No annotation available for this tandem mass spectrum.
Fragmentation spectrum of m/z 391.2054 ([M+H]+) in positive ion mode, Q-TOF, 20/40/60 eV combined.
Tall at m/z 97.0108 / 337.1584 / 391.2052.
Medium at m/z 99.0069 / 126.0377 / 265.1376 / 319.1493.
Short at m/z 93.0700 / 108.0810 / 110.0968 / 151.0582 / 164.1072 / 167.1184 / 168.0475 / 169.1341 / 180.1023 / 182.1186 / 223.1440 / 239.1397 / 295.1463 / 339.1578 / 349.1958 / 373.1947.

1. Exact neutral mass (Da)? 390.1977
2. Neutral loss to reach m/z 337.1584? C4H6
3. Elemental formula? C21H30N2O3S
4. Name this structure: N-{6-[3-(cyclopropylmethoxy)propanoyl]-6-azaspiro[2.5]octan-1-yl}-N-[(thiophen-3-yl)methyl]acetamide
5. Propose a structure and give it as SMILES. CC(=O)N(Cc1ccsc1)C1CC12CCN(C(=O)CCOCC1CC1)CC2
